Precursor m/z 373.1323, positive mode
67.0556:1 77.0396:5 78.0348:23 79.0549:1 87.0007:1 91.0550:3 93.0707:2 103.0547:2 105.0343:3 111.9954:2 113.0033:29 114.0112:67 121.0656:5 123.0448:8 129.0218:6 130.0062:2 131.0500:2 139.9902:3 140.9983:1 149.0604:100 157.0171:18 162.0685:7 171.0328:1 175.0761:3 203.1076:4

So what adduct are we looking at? [M+H]+
MolecularFormula: C20H21ClN2O3
Formula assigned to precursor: C20H22ClN2O3+
Exercise: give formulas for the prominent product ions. 157.0171 C6H6ClN2O+, 149.0604 C9H9O2+, 123.0448 C7H7O2+, 114.0112 C5H5ClN+, 78.0348 C5H4N+
Substructure-indicative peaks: 77.0396 = phenyl
Which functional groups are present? amide, benzene ring, pyridine, aryl chloride
Enter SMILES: O=C(NCC1(c2ccc3c(c2)OCCO3)CCCC1)c1ccncc1Cl
MS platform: Bruker timsTOF Pro 2
CE: 60 eV
CCS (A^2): 192.8
